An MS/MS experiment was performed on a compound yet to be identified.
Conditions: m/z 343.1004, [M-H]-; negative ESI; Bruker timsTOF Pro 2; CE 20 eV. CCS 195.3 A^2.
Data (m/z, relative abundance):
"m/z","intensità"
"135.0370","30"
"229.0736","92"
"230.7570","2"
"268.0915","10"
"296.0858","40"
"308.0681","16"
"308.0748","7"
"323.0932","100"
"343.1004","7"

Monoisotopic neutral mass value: 344.1085. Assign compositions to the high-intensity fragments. 323.0932 C17H12FN4O2-; 296.0858 C16H11FN3O2-; 229.0736 C11H9N4O2-. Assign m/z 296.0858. C16H11FN3O2-. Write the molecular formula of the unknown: C17H14F2N4O2. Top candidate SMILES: COc1ccc(-c2nc(CNC(=O)c3c(F)cccc3F)n[nH]2)cc1.
